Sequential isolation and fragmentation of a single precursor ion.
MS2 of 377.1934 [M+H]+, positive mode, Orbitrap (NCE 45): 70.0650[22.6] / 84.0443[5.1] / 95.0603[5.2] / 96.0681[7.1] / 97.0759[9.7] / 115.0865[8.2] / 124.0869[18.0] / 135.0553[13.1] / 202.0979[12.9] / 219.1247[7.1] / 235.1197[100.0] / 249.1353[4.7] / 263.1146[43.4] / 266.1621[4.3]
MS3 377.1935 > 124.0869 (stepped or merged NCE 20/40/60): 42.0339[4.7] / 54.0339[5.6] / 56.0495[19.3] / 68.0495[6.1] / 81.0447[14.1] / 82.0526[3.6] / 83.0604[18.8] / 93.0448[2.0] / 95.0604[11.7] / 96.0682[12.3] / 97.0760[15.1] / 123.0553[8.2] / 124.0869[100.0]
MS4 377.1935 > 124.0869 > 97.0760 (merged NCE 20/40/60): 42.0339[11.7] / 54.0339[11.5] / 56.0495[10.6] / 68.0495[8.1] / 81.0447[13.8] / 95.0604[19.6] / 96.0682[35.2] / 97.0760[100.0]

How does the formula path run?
C17H25N6O4+ -(C11H15N3O4)-> C6H10N3+ -(CHN)-> C5H9N2+
Q: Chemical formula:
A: C17H24N6O4
Q: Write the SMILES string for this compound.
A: Cn1cncc1CC(NC(=O)C1CCC(=O)N1)C(=O)N1CCCC1C(N)=O
Q: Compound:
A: L-Prolinamide,5-oxo-L-prolyl-3-methyl-L-histidyl-
